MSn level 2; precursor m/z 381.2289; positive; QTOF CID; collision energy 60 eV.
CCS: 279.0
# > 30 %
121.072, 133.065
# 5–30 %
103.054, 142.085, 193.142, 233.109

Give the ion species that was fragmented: [M+H]+. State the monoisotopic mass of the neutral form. 380.2212. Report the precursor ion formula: C22H29N4O2+. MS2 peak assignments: 142.085 C7H12NO2+, 133.065 C9H9O+, 103.054 C8H7+. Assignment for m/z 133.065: C9H9O+. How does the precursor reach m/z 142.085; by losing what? C15H17N3. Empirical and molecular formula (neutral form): C22H28N4O2. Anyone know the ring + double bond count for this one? 11. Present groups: amide; tertiary amine; benzene ring; pyridine; piperazine. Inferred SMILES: CN(C)Cc1ccc(N2CCN(C(=O)C3CCOc4ccccc43)CC2)nc1.
